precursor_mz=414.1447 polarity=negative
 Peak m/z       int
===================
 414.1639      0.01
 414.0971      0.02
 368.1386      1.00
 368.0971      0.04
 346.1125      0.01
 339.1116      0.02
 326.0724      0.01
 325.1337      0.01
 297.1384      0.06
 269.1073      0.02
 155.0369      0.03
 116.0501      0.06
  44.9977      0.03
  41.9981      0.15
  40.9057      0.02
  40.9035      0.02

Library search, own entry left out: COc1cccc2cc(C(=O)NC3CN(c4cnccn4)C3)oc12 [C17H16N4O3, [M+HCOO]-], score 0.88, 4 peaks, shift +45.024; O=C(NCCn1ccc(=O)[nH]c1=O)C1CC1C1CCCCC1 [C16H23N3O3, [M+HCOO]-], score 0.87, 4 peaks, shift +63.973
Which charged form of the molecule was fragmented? [M+HCOO]-
Write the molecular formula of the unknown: C23H19N3O2
What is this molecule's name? Tivantinib
What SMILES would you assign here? O=C1NC(=O)C(c2cn3c4c(cccc24)CCC3)C1c1c[nH]c2ccccc12
MS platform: Orbitrap ID-X
Which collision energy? stepped or merged NCE 15/20/60
